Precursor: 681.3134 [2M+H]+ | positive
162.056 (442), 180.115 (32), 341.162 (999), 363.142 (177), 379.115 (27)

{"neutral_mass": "340.1535", "formula": "C18H20N4O3", "smiles": "c1(C2CC2)ccc(C(=O)N2CCC3CCC32c2nnc(C)o2)c(O)n1", "instrument": "Bruker timsTOF Pro 2", "collision_energy": "20/40/60 eV combined", "ccs": "250.9"}
